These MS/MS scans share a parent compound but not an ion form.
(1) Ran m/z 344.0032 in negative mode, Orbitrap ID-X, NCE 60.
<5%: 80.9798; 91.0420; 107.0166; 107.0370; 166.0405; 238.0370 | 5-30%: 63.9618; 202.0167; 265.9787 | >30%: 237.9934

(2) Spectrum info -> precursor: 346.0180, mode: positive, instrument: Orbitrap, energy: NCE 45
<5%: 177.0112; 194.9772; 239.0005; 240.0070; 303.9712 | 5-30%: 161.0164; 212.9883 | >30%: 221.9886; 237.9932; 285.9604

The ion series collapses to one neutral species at 345.0105 from 344.0032 as [M-H]-; 345.0107 from 346.0180 as [M+H]+.
Formula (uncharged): C13H13Cl2N3O2S. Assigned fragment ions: from the [M-H]- precursor, 237.9934 C10H6Cl2N3-, 63.9618 O2S-. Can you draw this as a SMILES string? CC(C)S(=O)(=O)c1ccccc1Nc1nc(Cl)ncc1Cl.
